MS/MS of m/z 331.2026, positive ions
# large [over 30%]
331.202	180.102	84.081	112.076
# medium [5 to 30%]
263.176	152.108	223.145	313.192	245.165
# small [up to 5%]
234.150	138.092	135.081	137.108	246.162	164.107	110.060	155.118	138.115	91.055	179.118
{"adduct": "[M+H]+", "neutral_mass": "330.1943", "formula": "C19H26N2O3", "rdbe": "8", "smiles": "Cc1ccc(OCCNC(=O)C2CCCN(C(=O)C3CC3)C2)cc1", "instrument": "Bruker timsTOF Pro 2", "collision_energy": "20/40/60 eV combined", "ccs": "181.1"}
